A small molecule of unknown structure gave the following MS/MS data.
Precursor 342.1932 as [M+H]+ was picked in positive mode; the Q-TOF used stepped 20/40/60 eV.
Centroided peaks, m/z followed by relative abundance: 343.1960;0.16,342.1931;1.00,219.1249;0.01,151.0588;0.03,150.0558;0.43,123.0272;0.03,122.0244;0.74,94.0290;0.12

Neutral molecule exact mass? 341.1852
Determine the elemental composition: C18H23N5O2
What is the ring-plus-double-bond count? 10
Key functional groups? amide; aniline nitrogen; pyridine
Best-matching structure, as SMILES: CCOc1ccc(C(=O)N2CCCN(c3ccc(C)nn3)CC2)cn1
So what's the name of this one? 1-(6-ethoxypyridine-3-carbonyl)-4-(6-methylpyridazin-3-yl)-1,4-diazepane
